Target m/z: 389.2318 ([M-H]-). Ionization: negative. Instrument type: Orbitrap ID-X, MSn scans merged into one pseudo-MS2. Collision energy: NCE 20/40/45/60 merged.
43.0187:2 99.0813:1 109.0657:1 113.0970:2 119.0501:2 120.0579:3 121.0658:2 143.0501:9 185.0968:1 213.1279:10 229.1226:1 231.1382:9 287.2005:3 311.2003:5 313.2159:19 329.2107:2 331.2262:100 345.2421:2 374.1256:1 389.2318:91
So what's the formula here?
C23H34O5
Annotate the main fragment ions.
331.2262 C21H31O3-; 313.2159 C21H29O2-; 231.1382 C15H19O2-; 213.1279 C15H17O-; 143.0501 C10H7O-
Enter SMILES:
CCCCCC(O)CCC1C(O)CC2Cc3c(cccc3OCC(=O)O)CC21
Name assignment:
Treprostinil
